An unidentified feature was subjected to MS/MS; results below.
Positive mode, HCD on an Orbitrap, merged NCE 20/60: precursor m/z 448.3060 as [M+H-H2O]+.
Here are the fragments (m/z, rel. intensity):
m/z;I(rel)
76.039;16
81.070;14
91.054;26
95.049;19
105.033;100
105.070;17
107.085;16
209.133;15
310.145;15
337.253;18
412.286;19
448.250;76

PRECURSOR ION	C26H42NO5+
NEUTRAL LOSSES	H4O2 (two waters) to 412.286
FORMULA	C26H43NO6
NP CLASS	Terpenoids > Steroids
SMILES	CC(CCC(=O)NCC(=O)O)C1CCC2C3C(O)CC4CC(O)CCC4(C)C3CC(O)C12C
NAME	Glycocholic acid
